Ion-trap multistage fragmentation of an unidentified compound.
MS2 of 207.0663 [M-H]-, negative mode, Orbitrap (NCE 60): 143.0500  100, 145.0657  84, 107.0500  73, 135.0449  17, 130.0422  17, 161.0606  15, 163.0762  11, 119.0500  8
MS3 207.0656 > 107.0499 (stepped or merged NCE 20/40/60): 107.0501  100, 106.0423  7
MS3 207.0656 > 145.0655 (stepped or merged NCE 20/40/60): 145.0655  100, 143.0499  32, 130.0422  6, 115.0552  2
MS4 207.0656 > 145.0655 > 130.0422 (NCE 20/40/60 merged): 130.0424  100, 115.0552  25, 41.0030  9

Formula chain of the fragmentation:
C11H11O4- -(C4H4O3)-> C7H7O-
C11H11O4- -(CH2O3)-> C10H9O- -(CH3)-> C9H6O-
Formula: C11H12O4
Smiles: O=C(O)c1ccc2c(c1O)CCCC2O
